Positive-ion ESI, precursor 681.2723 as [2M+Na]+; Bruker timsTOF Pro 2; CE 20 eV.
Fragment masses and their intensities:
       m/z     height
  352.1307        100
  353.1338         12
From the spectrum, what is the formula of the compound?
C14H23N3O4S
